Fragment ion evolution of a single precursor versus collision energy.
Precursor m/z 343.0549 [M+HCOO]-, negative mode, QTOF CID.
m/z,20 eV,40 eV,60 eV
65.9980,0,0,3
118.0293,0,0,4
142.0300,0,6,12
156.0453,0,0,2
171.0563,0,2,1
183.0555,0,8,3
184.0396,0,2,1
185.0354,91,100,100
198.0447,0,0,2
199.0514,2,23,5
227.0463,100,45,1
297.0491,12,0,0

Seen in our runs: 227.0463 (C12H7N2O3-) tops the low-energy scan, 185.0354 (C10H5N2O2-) tops the high-energy scan.
1. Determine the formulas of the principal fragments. 297.0491 C13H8F3N2O3-; 227.0463 C12H7N2O3-; 199.0514 C11H7N2O2-; 185.0354 C10H5N2O2-
2. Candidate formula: C13H9F3N2O3
3. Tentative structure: o1c2ccccc2c2ncn(CC(O)C(F)(F)F)c(=O)c12
